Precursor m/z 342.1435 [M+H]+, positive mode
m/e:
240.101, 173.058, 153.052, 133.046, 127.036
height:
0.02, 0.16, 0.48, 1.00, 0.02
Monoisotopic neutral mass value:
341.1351
Formulas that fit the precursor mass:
C12H28N3O2PS2 (+0.5 ppm), C10H23N5O6S (-2.0 ppm), C16H18F3N3O2 (+3.3 ppm); 56 CHNOPSFCl formulas within 10 ppm
MolecularFormula:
C16H18F3N3O2
Propose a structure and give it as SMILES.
Cc1noc(C2CC(O)CN2CCc2cccc(C(F)(F)F)c2)n1
MS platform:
Bruker timsTOF Pro 2
Which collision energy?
60 eV
